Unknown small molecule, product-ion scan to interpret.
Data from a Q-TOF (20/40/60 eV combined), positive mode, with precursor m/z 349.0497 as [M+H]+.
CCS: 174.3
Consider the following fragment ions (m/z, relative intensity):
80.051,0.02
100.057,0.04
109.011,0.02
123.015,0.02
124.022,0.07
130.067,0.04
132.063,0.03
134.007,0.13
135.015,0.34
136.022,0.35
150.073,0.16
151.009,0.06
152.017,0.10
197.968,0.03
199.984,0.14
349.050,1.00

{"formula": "C13H14F2N2O3S2", "smiles": "O=S(=O)(c1cnc2ccsc2c1)N1CCC(F)(F)C(CO)C1"}
